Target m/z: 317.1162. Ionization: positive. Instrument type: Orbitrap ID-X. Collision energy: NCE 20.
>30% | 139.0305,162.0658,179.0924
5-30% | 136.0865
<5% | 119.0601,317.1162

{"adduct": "[M+H]+", "formula": "C16H17ClN4O", "smiles": "CC(NC(=O)N1CCc2nccnc2C1)c1cccc(Cl)c1"}
